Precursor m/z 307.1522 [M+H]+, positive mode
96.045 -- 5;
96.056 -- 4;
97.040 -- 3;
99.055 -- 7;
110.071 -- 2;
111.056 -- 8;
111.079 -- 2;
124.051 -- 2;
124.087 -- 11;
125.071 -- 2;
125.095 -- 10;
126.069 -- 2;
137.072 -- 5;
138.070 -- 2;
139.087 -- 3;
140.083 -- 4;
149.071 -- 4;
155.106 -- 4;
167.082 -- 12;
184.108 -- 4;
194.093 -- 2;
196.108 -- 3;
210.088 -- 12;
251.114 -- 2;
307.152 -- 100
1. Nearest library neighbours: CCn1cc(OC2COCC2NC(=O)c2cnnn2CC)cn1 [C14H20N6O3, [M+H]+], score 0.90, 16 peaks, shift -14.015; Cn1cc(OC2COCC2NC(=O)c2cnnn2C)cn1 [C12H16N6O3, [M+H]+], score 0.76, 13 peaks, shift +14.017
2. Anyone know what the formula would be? C13H18N6O3
3. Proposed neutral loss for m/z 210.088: C4H7N3
4. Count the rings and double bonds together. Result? 8
5. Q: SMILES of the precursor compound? CCn1nncc1C(=O)NC1COCC1Oc1cnn(C)c1
6. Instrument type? Bruker timsTOF Pro 2
7. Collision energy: 20/40/60 eV combined
8. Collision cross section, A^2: 172.0
